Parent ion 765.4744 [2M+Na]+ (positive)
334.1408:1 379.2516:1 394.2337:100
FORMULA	C19H29N7O
FRAGMENTS	394.2337 C19H29N7NaO+
SMILES	CN(CC1CCCN(C)C1c1cnn(C)c1)C(=O)c1cnc(N(C)C)cn1
INSTRUMENT	Bruker timsTOF Pro 2
COLLISION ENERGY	20 eV
CCS	279.1
